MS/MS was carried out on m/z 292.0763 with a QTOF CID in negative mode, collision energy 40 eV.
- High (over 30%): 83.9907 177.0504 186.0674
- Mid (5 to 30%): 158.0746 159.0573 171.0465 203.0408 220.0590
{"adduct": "[M-H]-", "formula": "C13H15N3O3S", "smiles": "Cc1c(C(=O)NCCC(=O)O)cc(C)n1-c1nccs1"}
